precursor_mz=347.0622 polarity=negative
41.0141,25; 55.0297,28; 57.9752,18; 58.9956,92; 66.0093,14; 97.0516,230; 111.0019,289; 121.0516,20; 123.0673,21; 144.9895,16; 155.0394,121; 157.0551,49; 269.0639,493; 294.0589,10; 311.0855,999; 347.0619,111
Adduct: [M+Cl]-
Formula: C10H16N8S2
Fragments: 311.0855 C10H15N8S2-; 269.0639 C9H13N6S2-; 111.0019 C4H3N2S-
Class: Organoheterocyclic compounds > Azoles > Thiazoles
Smiles: c1sc(N=C(N)N)nc1CSCCNC(=NC)NC#N
Name: Tiotidine
Instrument: Orbitrap ID-X
Collision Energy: NCE 15/20/60 merged
